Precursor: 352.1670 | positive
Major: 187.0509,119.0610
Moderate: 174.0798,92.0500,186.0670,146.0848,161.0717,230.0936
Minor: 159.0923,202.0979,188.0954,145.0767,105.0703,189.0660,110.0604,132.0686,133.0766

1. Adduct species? [M+H]+
2. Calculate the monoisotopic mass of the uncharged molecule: 351.1583
3. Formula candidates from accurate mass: C17H22FN3O4 (+0.8 ppm), C20H21N3O3 (+4.1 ppm), C16H25F3NO2P (+6.3 ppm); 49 CHNOPSFCl formulas within 10 ppm
4. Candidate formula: C20H21N3O3
5. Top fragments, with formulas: 187.0509 C10H7N2O2+; 186.0670 C10H8N3O+; 119.0610 C7H7N2+
6. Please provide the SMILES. Cc1ccn2c(=O)c(C(=O)NCCOc3c(C)cccc3C)cnc2c1
7. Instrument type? Bruker timsTOF Pro 2
8. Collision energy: 40 eV
9. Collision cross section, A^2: 187.0
